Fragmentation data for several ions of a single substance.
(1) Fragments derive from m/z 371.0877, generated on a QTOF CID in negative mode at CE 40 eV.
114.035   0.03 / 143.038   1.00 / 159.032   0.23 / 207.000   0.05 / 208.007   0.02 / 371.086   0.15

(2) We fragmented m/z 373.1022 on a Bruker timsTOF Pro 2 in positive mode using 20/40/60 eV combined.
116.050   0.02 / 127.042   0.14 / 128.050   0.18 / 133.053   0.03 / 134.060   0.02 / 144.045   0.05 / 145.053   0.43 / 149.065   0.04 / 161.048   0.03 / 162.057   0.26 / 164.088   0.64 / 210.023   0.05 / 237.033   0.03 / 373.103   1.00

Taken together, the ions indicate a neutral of 372.0950 from 371.0877 as [M-H]-, 372.0949 from 373.1022 as [M+H]+.
{"formula": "C19H17FN2O3S", "fragments": "from the [M-H]- precursor, 143.038 C9H5NO-", "smiles": "Cc1cc(F)cc2c1CN(S(=O)(=O)c1ccc3[nH]c(=O)ccc3c1)CC2", "name": "6-[(6-fluoro-8-methyl-1,2,3,4-tetrahydroisoquinolin-2-yl)sulfonyl]-1,2-dihydroquinolin-2-one"}
